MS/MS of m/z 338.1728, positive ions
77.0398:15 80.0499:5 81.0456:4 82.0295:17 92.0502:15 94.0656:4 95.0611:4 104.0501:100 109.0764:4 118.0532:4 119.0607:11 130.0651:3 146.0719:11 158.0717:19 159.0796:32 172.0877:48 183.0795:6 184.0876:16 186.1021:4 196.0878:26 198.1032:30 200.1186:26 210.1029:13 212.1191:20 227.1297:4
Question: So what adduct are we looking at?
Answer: [M+H]+
Question: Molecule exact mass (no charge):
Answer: 337.1651
Question: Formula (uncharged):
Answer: C17H19N7O
Question: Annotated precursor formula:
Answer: C17H20N7O+
Question: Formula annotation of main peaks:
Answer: 212.1191 C13H14N3+, 200.1186 C12H14N3+, 198.1032 C12H12N3+, 196.0878 C12H10N3+, 172.0877 C10H10N3+
Question: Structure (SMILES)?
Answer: Cn1nncc1C(=O)N1CCCC(c2nc(-c3ccccc3)n[nH]2)C1
Question: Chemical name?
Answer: 1-(1-methyl-1H-1,2,3-triazole-5-carbonyl)-3-(3-phenyl-1H-1,2,4-triazol-5-yl)piperidine
Question: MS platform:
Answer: Bruker timsTOF Pro 2
Question: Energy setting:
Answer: 60 eV
Question: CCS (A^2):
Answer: 179.2
